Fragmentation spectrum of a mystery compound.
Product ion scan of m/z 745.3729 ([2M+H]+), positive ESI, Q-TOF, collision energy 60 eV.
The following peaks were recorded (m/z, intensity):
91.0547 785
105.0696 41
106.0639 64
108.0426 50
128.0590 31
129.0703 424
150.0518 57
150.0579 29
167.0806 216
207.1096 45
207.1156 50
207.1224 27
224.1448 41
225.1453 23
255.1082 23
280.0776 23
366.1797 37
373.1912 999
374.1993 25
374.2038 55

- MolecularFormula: C24H24N2O2
- Please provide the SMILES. O=C(CCc1ccc(=O)[nH]c1)NC(c1ccccc1)C1CC1c1ccccc1
- Any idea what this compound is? 3-(6-oxo-1,6-dihydropyridin-3-yl)-N-[phenyl(2-phenylcyclopropyl)methyl]propanamide
